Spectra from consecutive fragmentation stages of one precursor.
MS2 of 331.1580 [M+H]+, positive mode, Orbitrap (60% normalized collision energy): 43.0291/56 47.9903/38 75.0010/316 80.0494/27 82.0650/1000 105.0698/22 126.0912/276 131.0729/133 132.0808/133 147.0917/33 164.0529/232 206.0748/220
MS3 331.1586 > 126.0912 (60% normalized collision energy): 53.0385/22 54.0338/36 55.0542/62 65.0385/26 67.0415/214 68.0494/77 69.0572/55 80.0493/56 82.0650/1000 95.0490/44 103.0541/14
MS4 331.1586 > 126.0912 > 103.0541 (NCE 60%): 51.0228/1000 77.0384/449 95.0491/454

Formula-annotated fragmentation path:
C17H23N4OS+ -(C10H11N3S)-> C7H12NO+
1. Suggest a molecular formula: C17H22N4OS
2. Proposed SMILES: Cc1cc(C)cc(-c2nnc(NC(=O)CCC3CCNC3)s2)c1
